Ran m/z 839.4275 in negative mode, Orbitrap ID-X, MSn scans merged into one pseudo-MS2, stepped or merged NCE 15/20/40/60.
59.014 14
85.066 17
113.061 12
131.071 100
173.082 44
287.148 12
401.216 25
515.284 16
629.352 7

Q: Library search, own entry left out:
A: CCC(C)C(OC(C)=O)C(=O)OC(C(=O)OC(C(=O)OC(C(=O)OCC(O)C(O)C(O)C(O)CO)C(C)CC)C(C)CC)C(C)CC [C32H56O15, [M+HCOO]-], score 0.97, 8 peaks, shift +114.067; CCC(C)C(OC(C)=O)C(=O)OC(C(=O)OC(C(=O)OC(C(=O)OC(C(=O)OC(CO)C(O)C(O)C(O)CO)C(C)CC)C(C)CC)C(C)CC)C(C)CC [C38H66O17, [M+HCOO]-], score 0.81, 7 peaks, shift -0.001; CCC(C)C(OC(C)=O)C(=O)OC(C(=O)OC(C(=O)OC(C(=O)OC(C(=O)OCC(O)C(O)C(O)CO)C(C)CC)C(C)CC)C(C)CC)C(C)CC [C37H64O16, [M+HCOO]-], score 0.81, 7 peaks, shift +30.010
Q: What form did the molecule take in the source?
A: [M+HCOO]-
Q: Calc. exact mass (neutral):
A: 794.4300
Q: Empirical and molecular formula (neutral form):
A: C38H66O17
Q: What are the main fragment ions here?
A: 515.284 C26H43O10-, 401.216 C20H33O8-, 287.148 C14H23O6-, 173.082 C8H13O4-, 131.071 C6H11O3-, 113.061 C6H9O2-, 85.066 C5H9O-, 59.014 C2H3O2-
Q: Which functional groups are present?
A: ester; alcohol
Q: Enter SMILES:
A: CCC(C)C(OC(C)=O)C(=O)OC(C(=O)OC(C(=O)OC(C(=O)OC(C(=O)OCC(O)C(O)C(O)C(O)CO)C(C)CC)C(C)CC)C(C)CC)C(C)CC
